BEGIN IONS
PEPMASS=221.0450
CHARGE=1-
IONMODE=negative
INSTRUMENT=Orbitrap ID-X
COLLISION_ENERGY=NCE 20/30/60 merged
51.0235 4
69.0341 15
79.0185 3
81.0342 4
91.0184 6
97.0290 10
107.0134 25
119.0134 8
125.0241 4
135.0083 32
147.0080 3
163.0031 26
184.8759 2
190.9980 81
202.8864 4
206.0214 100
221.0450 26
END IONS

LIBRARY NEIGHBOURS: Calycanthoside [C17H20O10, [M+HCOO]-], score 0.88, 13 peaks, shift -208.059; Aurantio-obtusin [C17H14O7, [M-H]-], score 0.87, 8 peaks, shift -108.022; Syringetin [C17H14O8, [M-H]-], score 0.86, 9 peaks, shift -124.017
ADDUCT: [M-H]-
FORMULA: C11H10O5
FRAGMENTS: 206.0214 C10H6O5-; 190.9980 C9H3O5-; 163.0031 C8H3O4-
NEUTRAL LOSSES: CH3 (a methyl radical) to 206.0214
NP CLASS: Shikimates and Phenylpropanoids / Coumarins
NAME: Isofraxidin
SMILES: COc1cc2ccc(=O)oc2c(OC)c1O
REPORTED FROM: Eleutherococcus senticosus, Artemisia minor, Artemisia annua, Toona ciliata and 24 more
